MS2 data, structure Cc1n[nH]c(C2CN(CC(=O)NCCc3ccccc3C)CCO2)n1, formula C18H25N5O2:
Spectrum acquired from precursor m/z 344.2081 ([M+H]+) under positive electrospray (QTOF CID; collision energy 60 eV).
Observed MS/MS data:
[84.0446, 9] C4H6NO+|[84.0557, 5] C3H6N3+|[91.0544, 14] C7H7+|[98.0603, 25] C5H8NO+|[98.0716, 4] C4H8N3+|[108.0558, 5] C5H6N3+|[110.0716, 100] C5H8N3+|[117.0701, 8] C9H9+|[119.0860, 27] C9H11+|[122.0713, 4] C6H8N3+|[124.0872, 4] C6H10N3+|[134.0720, 7] C7H8N3+|[137.0828, 5] C6H9N4+|[151.0982, 8] C7H11N4+|[153.1140, 11] C7H13N4+|[181.1089, 7] C8H13N4O+
CCS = 180.2
